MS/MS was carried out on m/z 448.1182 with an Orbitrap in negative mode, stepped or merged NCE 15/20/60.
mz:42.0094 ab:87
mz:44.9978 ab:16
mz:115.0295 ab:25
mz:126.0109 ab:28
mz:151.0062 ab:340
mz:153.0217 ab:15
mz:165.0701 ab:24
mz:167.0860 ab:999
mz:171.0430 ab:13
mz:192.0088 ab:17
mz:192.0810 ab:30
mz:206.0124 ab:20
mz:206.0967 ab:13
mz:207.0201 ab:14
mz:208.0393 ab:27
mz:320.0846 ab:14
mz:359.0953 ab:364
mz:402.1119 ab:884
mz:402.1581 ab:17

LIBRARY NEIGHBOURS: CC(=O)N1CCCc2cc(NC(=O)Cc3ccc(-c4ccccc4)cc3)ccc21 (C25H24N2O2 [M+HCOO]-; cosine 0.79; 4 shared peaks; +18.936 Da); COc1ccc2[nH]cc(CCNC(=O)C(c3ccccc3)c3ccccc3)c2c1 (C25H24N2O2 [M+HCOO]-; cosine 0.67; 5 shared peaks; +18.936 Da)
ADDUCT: [M+HCOO]-
FORMULA: C22H18ClN5O
FRAGMENTS: 402.1119 C22H17ClN5O-, 167.0860 C13H11-
SMILES: c1cc(-n2nnnc2CNC(=O)C(c2ccccc2)c2ccccc2)ccc1Cl
